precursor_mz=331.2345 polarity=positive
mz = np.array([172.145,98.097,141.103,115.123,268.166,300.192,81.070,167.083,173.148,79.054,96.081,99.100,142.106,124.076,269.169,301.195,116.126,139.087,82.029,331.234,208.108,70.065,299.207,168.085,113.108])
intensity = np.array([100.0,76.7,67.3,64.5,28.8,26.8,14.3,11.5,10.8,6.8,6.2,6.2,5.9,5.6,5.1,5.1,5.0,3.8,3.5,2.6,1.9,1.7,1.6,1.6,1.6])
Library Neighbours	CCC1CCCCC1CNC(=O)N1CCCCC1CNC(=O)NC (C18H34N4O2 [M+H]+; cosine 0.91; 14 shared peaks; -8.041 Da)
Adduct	[M+H]+
Formula	C15H30N4O4
Smiles	C(COC)C(COC)NC(=O)N1CCCCC1CNC(=O)NC
Instrument	Bruker timsTOF Pro 2
Collision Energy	stepped 20/40/60 eV
Ccs	176.2
